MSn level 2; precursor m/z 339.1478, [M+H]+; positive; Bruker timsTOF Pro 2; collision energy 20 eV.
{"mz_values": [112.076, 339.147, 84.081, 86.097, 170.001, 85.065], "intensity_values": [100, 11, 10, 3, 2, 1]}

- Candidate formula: C17H23ClN2O3
- Assign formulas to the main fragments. 112.076 C6H10NO+, 84.081 C5H10N+
- What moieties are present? urea, benzene ring, aryl chloride
- Deduced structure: CN(C(=O)Nc1cc(Cl)ccc1OCC1CCOC1)C1CCC1
